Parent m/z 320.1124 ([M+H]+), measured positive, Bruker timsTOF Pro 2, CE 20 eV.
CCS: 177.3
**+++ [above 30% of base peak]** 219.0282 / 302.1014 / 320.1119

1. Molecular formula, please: C17H18FNO2S
2. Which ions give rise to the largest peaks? 302.1014 C17H17FNOS+; 219.0282 C12H8FOS+
3. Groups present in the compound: amide, alcohol, benzene ring, pyrrolidine, thiophene, aryl fluoride
4. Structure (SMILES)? C1N(C(=O)c2cc(C)c(-c3ccc(F)cc3)s2)CCC1(C)O
